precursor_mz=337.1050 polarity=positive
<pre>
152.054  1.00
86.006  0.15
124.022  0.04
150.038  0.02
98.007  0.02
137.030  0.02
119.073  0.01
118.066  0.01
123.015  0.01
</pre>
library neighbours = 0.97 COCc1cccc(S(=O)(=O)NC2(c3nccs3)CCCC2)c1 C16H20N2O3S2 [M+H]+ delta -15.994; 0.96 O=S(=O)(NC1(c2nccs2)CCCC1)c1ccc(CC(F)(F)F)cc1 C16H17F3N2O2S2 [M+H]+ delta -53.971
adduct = [M+H]+
neutral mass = 336.0966
formula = C16H20N2O2S2
smiles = c1c(CC)cccc1S(=O)(=O)NC1(c2nccs2)CCCC1
instrument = Bruker timsTOF Pro 2
collision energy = 40 eV
ccs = 174.8
